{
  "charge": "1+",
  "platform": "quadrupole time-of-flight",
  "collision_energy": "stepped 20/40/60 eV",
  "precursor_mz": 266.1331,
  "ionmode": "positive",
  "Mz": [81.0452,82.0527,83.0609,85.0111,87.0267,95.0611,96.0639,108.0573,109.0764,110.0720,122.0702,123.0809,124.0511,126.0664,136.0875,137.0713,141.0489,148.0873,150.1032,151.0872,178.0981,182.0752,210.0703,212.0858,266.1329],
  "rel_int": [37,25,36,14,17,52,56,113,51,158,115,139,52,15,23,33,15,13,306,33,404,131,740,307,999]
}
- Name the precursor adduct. [M+H]+
- Monoisotopic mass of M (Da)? 265.1249
- Can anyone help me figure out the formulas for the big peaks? 212.0858 C9H14N3OS+; 210.0703 C9H12N3OS+; 182.0752 C8H12N3S+; 178.0981 C9H12N3O+; 150.1032 C8H12N3+; 124.0511 C5H6N3O+; 122.0702 C6H8N3+; 110.0720 C5H8N3+
- Molecular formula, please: C13H19N3OS
- Which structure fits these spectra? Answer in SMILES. CC=CCSC1CCCN(c2cnn(C)c2)C1=O
- What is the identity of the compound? 3-(but-2-en-1-ylsulfanyl)-1-(1-methyl-1H-pyrazol-4-yl)piperidin-2-one
